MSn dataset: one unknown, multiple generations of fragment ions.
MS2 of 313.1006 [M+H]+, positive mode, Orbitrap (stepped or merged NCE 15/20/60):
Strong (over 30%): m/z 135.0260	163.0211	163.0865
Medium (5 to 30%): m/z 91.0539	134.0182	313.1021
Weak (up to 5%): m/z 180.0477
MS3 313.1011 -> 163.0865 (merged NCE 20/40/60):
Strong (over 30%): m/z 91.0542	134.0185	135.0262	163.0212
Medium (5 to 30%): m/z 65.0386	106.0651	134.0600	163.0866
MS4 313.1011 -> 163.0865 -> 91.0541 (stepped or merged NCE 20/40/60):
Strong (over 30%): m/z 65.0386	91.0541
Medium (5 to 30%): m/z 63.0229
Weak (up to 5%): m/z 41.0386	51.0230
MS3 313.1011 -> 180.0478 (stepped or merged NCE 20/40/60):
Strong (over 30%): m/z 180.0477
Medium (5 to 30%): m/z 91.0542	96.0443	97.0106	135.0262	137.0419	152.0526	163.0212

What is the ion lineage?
C17H17N2O2S+ -(C8H6OS)-> C9H11N2O+ -(C2H4N2O)-> C7H7+
C17H17N2O2S+ -(C8H7NO)-> C9H10NOS+
{"formula": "C17H16N2O2S", "smiles": "Cc1ccccc1NC(=O)NCc1cc(-c2ccoc2)cs1"}
